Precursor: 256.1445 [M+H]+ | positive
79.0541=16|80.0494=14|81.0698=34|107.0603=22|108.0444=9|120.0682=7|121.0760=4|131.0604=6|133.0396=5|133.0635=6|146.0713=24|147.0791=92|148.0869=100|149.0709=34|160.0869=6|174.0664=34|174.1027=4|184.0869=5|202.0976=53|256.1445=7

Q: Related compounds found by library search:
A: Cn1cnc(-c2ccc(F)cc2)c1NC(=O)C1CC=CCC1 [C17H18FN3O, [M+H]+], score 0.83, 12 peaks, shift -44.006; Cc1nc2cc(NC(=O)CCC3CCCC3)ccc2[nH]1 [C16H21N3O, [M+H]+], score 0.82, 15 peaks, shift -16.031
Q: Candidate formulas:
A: C15H17N3O (+0.2 ppm), C7H21N5O3S (+2.8 ppm), C12H18FN3O2 (-4.2 ppm); 4 CHNOPSFCl formulas within 5 ppm
Q: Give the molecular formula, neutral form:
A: C15H17N3O
Q: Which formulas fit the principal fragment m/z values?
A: 202.0976 C11H12N3O+; 174.0664 C9H8N3O+; 148.0869 C8H10N3+; 147.0791 C8H9N3+; 146.0713 C8H8N3+; 81.0698 C6H9+; 80.0494 C5H6N+; 79.0541 C6H7+
Q: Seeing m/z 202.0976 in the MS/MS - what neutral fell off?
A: C4H6
Q: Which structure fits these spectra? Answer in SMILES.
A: c12ccc(NC(=O)C3CC4CC4C3)cc1[nH]c(C)n2
Q: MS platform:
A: Orbitrap ID-X
Q: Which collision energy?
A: NCE 60%
